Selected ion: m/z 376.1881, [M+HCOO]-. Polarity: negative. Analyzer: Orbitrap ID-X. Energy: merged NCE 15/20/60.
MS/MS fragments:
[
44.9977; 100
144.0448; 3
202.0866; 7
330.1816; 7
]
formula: C18H25N3O3
precursor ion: C19H26N3O5-
fragments: 330.1816 C18H24N3O3-, 202.0866 C12H12NO2-
rdbe: 8
smiles: CCOc1ccc(C2CC2NC(=O)N2CC(=O)N(C)C(C)C2)cc1
